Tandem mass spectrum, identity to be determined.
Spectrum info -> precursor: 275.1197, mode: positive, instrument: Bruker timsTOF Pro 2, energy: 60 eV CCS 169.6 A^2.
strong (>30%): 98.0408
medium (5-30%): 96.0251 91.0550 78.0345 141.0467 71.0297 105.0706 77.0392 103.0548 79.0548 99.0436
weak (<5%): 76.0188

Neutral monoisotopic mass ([M+H]+): 275.1197 - 1.0073 = 274.1124 Da
Exam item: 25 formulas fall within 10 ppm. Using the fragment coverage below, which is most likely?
C12H16F2N2O3 -1.7 ppm, 100%
C6H17F2N6O2P +2.0 ppm, 100%
C15H15FN2O2 +2.4 ppm, 100%
C8H12F2N8O +8.1 ppm, 100%
C12H19FN2O2S -9.9 ppm, 100%
The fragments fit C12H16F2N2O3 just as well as C15H15FN2O2, but the true formula is C15H15FN2O2 (+2.4 ppm, RDBE 9).
Fragment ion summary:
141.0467 C6H6FN2O+, loss of C9H10O
98.0408 C5H5FN+, loss of C10H11NO2
96.0251 C5H3FN+, loss of C10H13NO2
We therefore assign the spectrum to O=C(NC(CCO)c1ccccc1)c1cncc(F)c1, a compound of formula C15H15FN2O2.
